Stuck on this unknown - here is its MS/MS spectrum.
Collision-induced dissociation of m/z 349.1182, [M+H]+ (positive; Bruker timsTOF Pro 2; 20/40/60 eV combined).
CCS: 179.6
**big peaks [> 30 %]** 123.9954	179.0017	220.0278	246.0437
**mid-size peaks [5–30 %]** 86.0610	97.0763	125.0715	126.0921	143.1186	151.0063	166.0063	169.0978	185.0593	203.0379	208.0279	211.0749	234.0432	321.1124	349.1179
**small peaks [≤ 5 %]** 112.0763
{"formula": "C15H17ClN6O2", "smiles": "CN1CCOC2CN(C(=O)c3cc(Cl)ccc3-n3cnnn3)CC21"}
